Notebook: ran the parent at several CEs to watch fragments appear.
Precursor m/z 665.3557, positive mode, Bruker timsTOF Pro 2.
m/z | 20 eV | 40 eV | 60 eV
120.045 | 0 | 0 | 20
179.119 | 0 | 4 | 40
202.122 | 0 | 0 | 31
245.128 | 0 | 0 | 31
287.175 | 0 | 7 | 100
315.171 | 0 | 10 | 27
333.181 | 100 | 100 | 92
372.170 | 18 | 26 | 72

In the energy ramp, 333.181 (C18H25N2O4+) starts as the base peak and 287.175 (C17H23N2O2+) ends as it.
Give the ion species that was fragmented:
[2M+H]+
For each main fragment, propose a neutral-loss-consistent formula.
333.181 C18H25N2O4+, 315.171 C18H23N2O3+, 287.175 C17H23N2O2+, 245.128 C14H17N2O2+, 202.122 C13H16NO+, 179.119 C10H15N2O+, 120.045 C7H6NO+
Which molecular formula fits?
C18H24N2O4
Structure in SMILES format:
CC(C)NC(=O)c1ccc(NC(=O)CC2(C(=O)O)CCCC2)cc1
